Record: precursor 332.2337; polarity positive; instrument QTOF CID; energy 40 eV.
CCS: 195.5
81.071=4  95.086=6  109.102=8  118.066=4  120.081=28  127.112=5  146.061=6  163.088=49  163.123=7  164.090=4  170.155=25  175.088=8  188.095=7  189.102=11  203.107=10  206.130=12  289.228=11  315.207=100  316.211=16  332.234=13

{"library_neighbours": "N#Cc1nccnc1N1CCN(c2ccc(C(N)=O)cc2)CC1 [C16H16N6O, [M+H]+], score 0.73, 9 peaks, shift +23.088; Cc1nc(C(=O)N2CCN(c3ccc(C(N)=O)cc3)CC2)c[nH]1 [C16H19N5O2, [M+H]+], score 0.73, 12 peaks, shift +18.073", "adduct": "[M+H]+", "formula": "C19H29N3O2", "fragments": "315.207 C19H27N2O2+, 163.088 C9H11N2O+, 120.081 C8H10N+", "smiles": "NC(=O)c1ccc(N2CCN(CCCC3CCOCC3)CC2)cc1"}
